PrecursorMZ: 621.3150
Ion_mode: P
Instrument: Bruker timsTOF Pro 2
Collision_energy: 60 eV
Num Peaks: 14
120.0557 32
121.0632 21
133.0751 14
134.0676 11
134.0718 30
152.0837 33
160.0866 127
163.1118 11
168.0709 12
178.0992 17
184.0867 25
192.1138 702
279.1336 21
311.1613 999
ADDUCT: [2M+H]+
FORMULA: C16H18N6O
SMILES: COC1CC(CNc2cccnc2C#N)N(c2ccncn2)C1
